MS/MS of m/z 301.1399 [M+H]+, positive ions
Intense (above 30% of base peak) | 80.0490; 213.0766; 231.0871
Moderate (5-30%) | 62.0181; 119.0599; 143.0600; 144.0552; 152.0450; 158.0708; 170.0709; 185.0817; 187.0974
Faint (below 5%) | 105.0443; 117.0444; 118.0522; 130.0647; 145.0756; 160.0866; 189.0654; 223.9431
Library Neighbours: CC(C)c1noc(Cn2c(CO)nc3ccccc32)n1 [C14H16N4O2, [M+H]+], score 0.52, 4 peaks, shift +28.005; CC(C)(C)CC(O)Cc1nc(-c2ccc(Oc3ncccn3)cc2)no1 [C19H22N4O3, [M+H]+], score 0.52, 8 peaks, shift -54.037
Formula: C14H16N6O2
Fragments: 143.0600 C9H7N2+, 130.0647 C9H8N+, 80.0490 C5H6N+
Smiles: c1(C2C(C(=O)OC(C)C)=C(C)Nc3nnnn32)cccnc1
Instrument: Orbitrap ID-X
Collision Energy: 30% (normalized)
